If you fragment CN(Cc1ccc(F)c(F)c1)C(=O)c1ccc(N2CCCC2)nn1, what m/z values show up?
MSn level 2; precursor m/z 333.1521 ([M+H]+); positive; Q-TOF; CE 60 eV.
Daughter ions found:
|| m/z || I || assignment ||
|| 77.0387 || 79 || C6H5+ ||
|| 78.0338 || 53 ||  ||
|| 81.0446 || 37 || C4H5N2+ ||
|| 91.0546 || 49 || C7H7+ ||
|| 92.0503 || 23 ||  ||
|| 101.0203 || 100 ||  ||
|| 104.0498 || 34 ||  ||
|| 107.0296 || 61 || C7H4F+ ||
|| 120.0812 || 126 || C8H10N+ ||
|| 127.0358 || 1000 || C7H5F2+ ||
|| 131.0608 || 30 || C8H7N2+ ||
|| 148.0768 || 42 || C9H10NO+ ||
Ion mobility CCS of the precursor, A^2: 180.9
